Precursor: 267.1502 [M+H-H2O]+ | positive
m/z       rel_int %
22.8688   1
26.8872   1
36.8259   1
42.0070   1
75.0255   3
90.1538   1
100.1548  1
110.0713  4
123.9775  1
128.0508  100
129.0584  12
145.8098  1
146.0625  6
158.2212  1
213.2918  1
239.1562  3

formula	C17H20N2O2
neutral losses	CO (carbon monoxide) to 239.1562
rdbe	9
name	1-[1-(isoquinoline-1-carbonyl)piperidin-2-yl]ethan-1-ol
smiles	CC(O)C1CCCCN1C(=O)c1nccc2ccccc12
instrument	Bruker timsTOF Pro 2
collision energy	40 eV
ccs	162.3
